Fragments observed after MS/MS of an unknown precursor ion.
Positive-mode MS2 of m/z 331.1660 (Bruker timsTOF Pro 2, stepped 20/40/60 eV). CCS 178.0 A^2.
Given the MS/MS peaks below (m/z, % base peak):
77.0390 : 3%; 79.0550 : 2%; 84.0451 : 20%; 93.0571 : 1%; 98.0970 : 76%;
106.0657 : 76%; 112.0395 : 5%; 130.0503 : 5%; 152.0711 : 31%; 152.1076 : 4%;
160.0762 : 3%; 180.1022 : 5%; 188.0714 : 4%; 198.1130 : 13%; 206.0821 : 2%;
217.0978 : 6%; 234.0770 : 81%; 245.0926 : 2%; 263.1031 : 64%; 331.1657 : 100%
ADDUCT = [M+H]+
NEUTRAL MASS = 330.1580
PRECURSOR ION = C18H23N2O4+
FRAGMENTS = 263.1031 C13H15N2O4+, 234.0770 C12H12NO4+, 152.0711 C8H10NO2+, 106.0657 C7H8N+, 98.0970 C6H12N+
FORMULA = C18H22N2O4
RDBE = 9
GROUPS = carboxylic acid; amide; lactam; benzene ring
NAME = 2-[1-(1-cyclopentyl-5-oxopyrrolidin-3-yl)-N-phenylformamido]acetic acid
SMILES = O=C(O)CN(C(=O)C1CC(=O)N(C2CCCC2)C1)c1ccccc1
